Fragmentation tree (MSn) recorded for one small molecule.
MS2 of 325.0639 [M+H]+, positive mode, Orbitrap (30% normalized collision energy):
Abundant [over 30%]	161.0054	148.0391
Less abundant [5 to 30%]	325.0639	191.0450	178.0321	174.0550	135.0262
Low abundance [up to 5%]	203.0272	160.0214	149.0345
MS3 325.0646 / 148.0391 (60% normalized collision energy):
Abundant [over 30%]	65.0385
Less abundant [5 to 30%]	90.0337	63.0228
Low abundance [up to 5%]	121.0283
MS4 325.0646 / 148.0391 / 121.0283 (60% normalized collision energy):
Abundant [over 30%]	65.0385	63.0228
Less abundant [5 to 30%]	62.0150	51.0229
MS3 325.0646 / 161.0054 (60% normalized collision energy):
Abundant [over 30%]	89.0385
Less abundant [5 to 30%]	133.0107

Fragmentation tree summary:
C17H13N2O3S+, minus C9H7NOS gives C8H6NO2+, minus CHN gives C7H5O2+
C17H13N2O3S+, minus C8H8N2O2 gives C9H5OS+
FORMULA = C17H12N2O3S
SMILES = O=C(NN=Cc1ccc2c(c1)OCO2)c1csc2ccccc12
